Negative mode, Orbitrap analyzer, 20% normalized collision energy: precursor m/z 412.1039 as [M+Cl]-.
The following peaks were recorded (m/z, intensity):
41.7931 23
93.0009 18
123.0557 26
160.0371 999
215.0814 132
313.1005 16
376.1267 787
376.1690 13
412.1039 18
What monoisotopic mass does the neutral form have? 377.1351
What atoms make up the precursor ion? C19H18ClF3N3O2-
Which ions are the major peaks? 376.1267 C19H17F3N3O2-
Peak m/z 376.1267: C19H17F3N3O2-
Neutral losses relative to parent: ClH (hydrogen chloride) to 376.1267
What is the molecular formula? C19H18F3N3O2
Rings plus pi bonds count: 11
Functional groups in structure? lactam, urea, benzene ring, trifluoromethyl
Write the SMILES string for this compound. O=C(NCC1CC(=O)N(c2ccccc2)C1)Nc1ccccc1C(F)(F)F
